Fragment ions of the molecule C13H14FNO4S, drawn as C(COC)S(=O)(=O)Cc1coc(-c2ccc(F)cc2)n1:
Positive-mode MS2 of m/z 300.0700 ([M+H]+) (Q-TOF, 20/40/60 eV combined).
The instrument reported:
Mass         Intensity    annotation
--------------------------------------
75.023       5            C6H3+
95.029       3            C6H4F+
101.039      36
121.045      100
129.045      3
148.056      22           C9H7FN+
176.051      67           C10H7FNO+
300.070      10           C13H15FNO4S+
Ion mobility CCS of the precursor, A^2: 163.6
